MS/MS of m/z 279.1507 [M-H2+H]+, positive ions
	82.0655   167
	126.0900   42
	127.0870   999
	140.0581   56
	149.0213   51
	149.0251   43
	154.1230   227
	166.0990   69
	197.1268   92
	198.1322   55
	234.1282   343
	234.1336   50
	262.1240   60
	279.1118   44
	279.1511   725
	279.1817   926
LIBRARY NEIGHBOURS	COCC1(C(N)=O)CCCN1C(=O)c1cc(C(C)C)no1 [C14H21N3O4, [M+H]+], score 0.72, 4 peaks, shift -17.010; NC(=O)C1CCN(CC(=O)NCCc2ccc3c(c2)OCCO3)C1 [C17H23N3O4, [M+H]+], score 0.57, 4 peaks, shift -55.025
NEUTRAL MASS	280.1587
FORMULA	C15H21FN2O2
FRAGMENTS	262.1240 C15H17FNO2+, 234.1282 C14H17FNO+, 127.0870 C6H11N2O+, 126.0900 C7H12NO+, 82.0655 C5H8N+
SMILES	COc1ccc(CCCN2CCC(C(N)=O)C2)cc1F
INSTRUMENT	Bruker timsTOF Pro 2
COLLISION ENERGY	20 eV
CCS	160.7
